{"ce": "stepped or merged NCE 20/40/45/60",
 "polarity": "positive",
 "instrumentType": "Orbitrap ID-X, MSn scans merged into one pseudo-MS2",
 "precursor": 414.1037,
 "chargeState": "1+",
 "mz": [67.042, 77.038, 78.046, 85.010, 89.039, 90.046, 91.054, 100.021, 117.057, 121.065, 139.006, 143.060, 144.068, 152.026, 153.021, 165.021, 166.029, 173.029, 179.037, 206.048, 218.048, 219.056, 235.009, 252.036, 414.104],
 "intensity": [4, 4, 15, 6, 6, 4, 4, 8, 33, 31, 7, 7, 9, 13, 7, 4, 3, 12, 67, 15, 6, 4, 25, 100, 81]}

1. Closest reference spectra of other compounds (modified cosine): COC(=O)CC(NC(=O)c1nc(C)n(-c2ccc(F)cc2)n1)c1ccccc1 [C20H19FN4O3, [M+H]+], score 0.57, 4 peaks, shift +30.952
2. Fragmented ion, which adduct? [M+H]+
3. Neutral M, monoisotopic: 413.0965
4. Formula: C21H20ClN3O2S
5. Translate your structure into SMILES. COc1ccc(CCC(=O)Nc2c3c(nn2-c2ccc(Cl)cc2)CSC3)cc1
